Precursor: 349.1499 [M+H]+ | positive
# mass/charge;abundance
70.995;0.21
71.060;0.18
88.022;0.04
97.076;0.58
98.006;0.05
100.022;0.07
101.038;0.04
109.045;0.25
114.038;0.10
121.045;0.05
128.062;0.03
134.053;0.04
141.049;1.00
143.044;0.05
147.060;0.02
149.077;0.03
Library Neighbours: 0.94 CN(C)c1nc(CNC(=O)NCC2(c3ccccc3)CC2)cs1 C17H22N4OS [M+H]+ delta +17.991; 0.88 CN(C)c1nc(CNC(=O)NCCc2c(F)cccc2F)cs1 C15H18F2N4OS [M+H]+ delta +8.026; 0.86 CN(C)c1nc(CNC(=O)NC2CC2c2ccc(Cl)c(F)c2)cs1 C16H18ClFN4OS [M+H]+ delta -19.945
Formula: C17H21FN4OS
Diagnostic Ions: 109.045 = fluorobenzyl
Smiles: CN(C)c1nc(CNC(=O)NCC2(c3ccccc3F)CC2)cs1
Instrument: Bruker timsTOF Pro 2
Collision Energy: 60 eV
Ccs: 176.8
